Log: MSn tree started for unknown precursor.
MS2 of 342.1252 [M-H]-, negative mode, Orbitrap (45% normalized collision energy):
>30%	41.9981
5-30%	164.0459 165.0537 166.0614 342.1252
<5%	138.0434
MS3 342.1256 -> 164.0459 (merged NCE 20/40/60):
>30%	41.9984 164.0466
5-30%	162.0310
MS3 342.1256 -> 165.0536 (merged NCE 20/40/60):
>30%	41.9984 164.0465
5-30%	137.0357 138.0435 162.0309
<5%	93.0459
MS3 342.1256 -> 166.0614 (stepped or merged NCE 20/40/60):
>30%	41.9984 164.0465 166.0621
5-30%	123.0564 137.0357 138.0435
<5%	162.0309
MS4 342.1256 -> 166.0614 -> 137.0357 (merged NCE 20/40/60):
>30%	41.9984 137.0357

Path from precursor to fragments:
C18H17FN3O3- -(C11H11FO)-> C7H6N3O2-
C18H17FN3O3- -(C11H10FO)-> C7H7N3O2-
C18H17FN3O3- -(C11H9FO)-> C7H8N3O2- -(CH3N)-> C6H5N2O2-
{"formula": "C18H18FN3O3", "smiles": "O=C(C(c1ccc(F)cc1)C1CC1)N1CCc2c([nH]c(=O)[nH]c2=O)C1"}
